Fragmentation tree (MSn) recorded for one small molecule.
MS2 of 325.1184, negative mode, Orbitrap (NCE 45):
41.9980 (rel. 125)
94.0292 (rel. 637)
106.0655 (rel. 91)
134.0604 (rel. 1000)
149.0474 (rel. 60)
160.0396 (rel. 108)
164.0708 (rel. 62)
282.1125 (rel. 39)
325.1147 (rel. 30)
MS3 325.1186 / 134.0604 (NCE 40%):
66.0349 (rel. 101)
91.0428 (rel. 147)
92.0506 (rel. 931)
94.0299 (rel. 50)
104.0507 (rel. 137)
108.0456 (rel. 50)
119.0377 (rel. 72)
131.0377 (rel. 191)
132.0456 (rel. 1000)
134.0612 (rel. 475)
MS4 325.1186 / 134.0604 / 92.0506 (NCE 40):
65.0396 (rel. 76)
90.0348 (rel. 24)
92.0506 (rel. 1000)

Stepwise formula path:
C18H17N2O4-, minus C10H9NO3 gives C8H8NO-, minus C2H2O gives C6H6N-
Adduct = [M-H]-
Formula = C18H18N2O4
Smiles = COc1cc(=O)n2c(c1C(=O)Nc1ccc(C(C)=O)cc1)CCC2
